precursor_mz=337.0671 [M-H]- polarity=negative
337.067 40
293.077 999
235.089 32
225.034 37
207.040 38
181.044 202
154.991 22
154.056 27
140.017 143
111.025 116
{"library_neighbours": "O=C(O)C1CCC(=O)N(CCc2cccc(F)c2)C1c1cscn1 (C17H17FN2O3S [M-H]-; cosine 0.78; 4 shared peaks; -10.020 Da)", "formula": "C15H15FN2O4S", "neutral_losses": "CO2 (carbon dioxide) to 293.077", "smiles": "CC(C)(Oc1ccc(F)cc1)C(=O)NCc1nc(C(=O)O)cs1", "name": "2-{[2-(4-fluorophenoxy)-2-methylpropanamido]methyl}-1,3-thiazole-4-carboxylic acid", "instrument": "Bruker timsTOF Pro 2", "collision_energy": "20 eV", "ccs": "176.0"}
